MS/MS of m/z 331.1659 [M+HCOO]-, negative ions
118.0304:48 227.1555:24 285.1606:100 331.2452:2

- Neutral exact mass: 286.1681
- Composition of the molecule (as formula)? C17H22N2O2
- List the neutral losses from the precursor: CH2O2 (formic acid from the adduct) to 285.1606
- Assigned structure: N#Cc1cccc(OCC(=O)NC2CCCCCCC2)c1
- What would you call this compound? 2-(3-cyanophenoxy)-N-cyclooctylacetamide
- Which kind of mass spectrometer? Bruker timsTOF Pro 2
- Collision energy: 20 eV
- CCS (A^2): 183.4
